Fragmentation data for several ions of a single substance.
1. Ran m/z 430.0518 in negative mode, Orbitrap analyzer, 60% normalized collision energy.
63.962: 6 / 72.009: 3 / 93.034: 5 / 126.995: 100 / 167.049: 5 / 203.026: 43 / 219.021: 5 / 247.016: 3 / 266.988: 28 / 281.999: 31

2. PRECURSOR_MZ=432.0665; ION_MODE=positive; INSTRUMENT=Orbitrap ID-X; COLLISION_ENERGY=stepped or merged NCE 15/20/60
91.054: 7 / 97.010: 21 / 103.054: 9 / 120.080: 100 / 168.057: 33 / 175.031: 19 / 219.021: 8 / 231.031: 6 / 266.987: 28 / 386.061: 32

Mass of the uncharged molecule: 431.0591 from 430.0518 as [M-H]-; 431.0592 from 432.0665 as [M+H]+.
What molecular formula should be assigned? C21H18ClNO5S
Give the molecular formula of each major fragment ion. from the [M+H]+ precursor, 386.061 C20H17ClNO3S+; 266.987 C12H8ClO3S+; 175.031 C11H8Cl+; 120.080 C8H10N+; 97.010 C5H5S+
Which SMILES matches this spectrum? O=C(O)C(Cc1ccccc1)NS(=O)(=O)c1ccc(Oc2ccccc2Cl)cc1
